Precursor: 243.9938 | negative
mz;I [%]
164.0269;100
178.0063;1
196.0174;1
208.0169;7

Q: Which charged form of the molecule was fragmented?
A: [M+Cl]-
Q: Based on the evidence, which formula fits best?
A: C10H8ClNO2
Q: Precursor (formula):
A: C10H8Cl2NO2-
Q: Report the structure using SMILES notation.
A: O=C(O)Cc1cc2cc(Cl)ccc2[nH]1
Q: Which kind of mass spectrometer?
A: Orbitrap ID-X
Q: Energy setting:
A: NCE 20
